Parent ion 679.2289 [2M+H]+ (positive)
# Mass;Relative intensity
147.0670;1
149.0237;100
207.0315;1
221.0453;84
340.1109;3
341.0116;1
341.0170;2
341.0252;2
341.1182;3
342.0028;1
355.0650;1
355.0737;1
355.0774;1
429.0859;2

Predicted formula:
C19H17NO5
Which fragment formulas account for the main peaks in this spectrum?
221.0453 C11H9O5+, 149.0237 C8H5O3+
Structure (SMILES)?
CC(OC(=O)c1ccc2c(c1)OCO2)C(=O)N1CCc2ccccc21
Which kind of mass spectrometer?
Bruker timsTOF Pro 2
Which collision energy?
40 eV
Collision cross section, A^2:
242.3
